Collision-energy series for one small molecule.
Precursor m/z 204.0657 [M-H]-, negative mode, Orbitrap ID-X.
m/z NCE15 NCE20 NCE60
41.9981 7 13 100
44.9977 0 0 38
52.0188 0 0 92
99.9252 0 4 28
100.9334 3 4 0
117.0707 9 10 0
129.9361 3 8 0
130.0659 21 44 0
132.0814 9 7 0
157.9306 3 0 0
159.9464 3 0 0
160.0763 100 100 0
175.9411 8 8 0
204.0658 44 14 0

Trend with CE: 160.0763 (C10H10NO-) dominant early, 41.9981 (CNO-) dominant late.
1. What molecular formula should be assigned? C11H11NO3
2. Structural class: Carboxylic acids and derivatives / Amino acids, peptides, and analogues
3. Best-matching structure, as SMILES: O=C(O)CNC(=O)C=Cc1ccccc1
4. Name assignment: Cinnamoylglycine
